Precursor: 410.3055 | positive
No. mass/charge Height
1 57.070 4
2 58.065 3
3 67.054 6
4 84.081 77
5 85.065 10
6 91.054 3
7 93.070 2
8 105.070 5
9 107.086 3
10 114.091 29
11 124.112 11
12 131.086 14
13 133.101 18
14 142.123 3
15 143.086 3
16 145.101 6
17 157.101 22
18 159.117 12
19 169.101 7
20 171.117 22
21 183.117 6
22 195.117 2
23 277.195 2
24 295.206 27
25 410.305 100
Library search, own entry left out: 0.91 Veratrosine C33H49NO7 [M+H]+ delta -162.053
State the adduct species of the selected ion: [M+H]+
Candidate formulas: C27H39NO2 (+0.4 ppm), C19H43N3O4S (+1.9 ppm), C22H40ClN5 (+2.4 ppm), C17H40FN7OS (-4.1 ppm); 13 CHNOPSFCl formulas within 5 ppm
Provide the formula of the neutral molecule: C27H39NO2
Precursor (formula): C27H40NO2+
Anything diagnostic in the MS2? 84.081 = tetrahydropyridinium (piperidine type)
Class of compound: Benzenoids > Fluorenes
Groups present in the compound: alcohol, secondary amine, benzene ring, piperidine
Identity: Veratramine
Predicted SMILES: Cc1c(C(C)C2NCC(C)CC2O)ccc2c1CC1C2CC=C2CC(O)CCC21C
Instrument: Orbitrap ID-X
Energy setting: merged NCE 15/20/45/60
